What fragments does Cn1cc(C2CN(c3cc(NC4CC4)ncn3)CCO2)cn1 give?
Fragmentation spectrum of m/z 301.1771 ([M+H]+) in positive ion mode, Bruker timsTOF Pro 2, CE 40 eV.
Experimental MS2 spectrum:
big peaks, over 30% | 107.0609 [C6H7N2+] / 133.0767 [C8H9N2+] / 149.0953 / 177.1144 [C9H13N4+] / 241.1206 [C12H13N6+] / 301.1781 [C15H21N6O+]
mid-size peaks, 5 to 30% | 93.0454 [C5H5N2+] / 134.0752 / 135.0671 [C6H7N4+] / 149.0828 [C7H9N4+] / 150.1028 [C8H12N3+] / 163.0990 [C8H11N4+]
CCS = 177.6
